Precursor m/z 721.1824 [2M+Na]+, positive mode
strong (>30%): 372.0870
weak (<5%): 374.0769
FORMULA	C15H18F3NO3S
INSTRUMENT	Bruker timsTOF Pro 2
COLLISION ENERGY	20/40/60 eV combined
CCS	283.5
